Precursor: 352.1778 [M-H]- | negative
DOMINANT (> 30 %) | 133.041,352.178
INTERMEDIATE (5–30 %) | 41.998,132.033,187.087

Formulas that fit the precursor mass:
C19H23N5O2 (-0.3 ppm), C19H31NOS2 (+1.0 ppm), C11H25ClFN9O (-1.1 ppm), C14H23F4N5O (+3.4 ppm); 17 CHNOPSFCl formulas within 5 ppm
So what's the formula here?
C19H23N5O2
Marker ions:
41.998 = cyanate
Rings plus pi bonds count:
11
Which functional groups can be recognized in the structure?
amide; benzene ring; piperidine; imidazole; pyrazole
Tentative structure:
n1(CC)nc(C)cc1C(=O)N1CCC(n2c(=O)[nH]c3ccccc32)CC1
MS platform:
Orbitrap ID-X
Collision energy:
stepped or merged NCE 20/45/60
